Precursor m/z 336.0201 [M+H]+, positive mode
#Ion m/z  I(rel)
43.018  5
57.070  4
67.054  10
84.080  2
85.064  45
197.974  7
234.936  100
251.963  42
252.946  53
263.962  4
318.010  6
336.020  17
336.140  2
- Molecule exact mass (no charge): 335.0131
- What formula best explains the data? C10H14IN3O2
- Note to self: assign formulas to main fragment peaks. 251.963 C5H7IN3O+, 234.936 C5H4IN2O+, 85.064 C5H9O+
- Output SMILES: Cn1cc(I)c(C(=O)NCC2CCCO2)n1
- Instrument: Orbitrap ID-X
- CE: NCE 30%
